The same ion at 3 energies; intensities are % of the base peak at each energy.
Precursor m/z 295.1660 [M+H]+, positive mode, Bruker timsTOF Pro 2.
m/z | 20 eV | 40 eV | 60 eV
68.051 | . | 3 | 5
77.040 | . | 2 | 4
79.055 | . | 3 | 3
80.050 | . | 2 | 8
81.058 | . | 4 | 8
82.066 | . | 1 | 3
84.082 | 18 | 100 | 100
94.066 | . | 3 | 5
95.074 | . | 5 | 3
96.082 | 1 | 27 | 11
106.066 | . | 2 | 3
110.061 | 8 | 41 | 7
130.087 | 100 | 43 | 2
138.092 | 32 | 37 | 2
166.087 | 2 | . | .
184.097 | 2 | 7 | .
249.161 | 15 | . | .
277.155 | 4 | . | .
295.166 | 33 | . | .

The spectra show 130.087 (C6H12NO2+) as the strongest signal at low energy, with 84.082 (C5H10N+) taking its place at high energy.
- Empirical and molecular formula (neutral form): C15H22N2O4
- Deduced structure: Cc1noc(C)c1CC(C)C(=O)N1CCCCC1C(=O)O
